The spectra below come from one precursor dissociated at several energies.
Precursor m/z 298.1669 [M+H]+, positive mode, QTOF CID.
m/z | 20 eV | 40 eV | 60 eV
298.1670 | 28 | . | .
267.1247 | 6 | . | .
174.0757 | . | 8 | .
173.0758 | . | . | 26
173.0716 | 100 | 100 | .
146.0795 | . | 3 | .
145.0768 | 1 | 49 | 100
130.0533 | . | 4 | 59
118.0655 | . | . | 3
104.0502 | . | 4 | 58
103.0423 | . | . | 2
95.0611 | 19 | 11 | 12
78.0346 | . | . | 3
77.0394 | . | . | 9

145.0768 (C9H9N2+) becomes the base peak at high energy, while 173.0716 (C10H9N2O+) holds that role at low energy.
Elemental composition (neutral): C16H19N5O. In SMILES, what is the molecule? Cc1nc2cc(C(=O)N(C)Cc3nccn3C)ccc2n1C.
